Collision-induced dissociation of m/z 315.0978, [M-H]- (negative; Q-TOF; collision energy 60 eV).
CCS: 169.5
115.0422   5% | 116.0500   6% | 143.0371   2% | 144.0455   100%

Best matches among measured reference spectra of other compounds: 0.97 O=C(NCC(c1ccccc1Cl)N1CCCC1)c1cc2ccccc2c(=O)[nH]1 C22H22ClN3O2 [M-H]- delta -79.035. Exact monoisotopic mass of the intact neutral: 316.1059. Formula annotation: C16H16N2O5. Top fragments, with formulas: 144.0455 C9H6NO-; 116.0500 C8H6N-. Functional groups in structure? carboxylic acid, amide, benzene ring, pyridine, morpholine. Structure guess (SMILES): C(=O)(O)CC1CN(C(=O)c2cc3ccccc3c(=O)[nH]2)CCO1. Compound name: 2-[4-(1-oxo-1,2-dihydroisoquinoline-3-carbonyl)morpholin-2-yl]acetic acid.
